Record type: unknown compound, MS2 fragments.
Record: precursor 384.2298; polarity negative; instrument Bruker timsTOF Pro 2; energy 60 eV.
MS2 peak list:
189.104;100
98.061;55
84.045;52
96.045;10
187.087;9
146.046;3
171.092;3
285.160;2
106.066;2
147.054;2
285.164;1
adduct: [M-H]-
neutral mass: 385.2365
precursor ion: C22H30N3O3-
fragments: 189.104 C11H13N2O-, 187.087 C11H11N2O-, 98.061 C5H8NO-, 96.045 C5H6NO-, 84.045 C4H6NO-
formula: C22H31N3O3
rdbe: 9
groups: amide; lactam; benzene ring
smiles: CC(C)CC(C(=O)Nc1cccc(CN2CCCC2=O)c1)N1CCCCC1=O
